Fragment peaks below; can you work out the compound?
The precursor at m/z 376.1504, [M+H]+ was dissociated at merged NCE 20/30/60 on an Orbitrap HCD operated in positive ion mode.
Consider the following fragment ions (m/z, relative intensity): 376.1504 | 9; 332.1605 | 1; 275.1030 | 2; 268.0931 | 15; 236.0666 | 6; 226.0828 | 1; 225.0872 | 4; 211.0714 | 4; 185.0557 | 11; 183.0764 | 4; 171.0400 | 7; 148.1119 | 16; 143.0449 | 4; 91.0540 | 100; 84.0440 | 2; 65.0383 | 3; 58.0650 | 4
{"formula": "C18H21N3O6", "smiles": "COC(=O)c1nc(C(C)(C)NC(=O)OCc2ccccc2)n(C)c(=O)c1O"}
